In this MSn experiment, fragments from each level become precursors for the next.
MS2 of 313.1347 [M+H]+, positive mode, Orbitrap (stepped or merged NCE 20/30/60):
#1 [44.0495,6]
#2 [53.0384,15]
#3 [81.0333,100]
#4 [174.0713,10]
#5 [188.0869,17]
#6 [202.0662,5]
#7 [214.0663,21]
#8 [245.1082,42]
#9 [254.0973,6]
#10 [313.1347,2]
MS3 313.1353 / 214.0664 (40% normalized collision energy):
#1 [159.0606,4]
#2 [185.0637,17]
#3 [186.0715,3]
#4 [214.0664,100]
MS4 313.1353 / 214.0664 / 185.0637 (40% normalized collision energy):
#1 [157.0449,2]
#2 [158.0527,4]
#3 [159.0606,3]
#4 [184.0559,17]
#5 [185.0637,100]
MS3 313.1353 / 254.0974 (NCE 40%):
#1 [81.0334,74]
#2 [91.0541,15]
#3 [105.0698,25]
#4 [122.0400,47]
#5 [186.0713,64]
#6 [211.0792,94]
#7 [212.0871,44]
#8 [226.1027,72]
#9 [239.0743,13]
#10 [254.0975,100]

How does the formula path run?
C18H18FN2O2+, minus C5H9NO gives C13H9FNO+, minus CHO gives C12H8FN+
C18H18FN2O2+, minus C2H5NO gives C16H13FNO+
- Elemental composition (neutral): C18H17FN2O2
- 2D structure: CN(Cc1ccco1)C(=O)Cc1cccn1-c1ccc(F)cc1
- Substance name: 2-[1-(4-FLUOROPHENYL)-1H-PYRROL-2-YL]-N-[(FURAN-2-YL)METHYL]-N-METHYLACETAMIDE
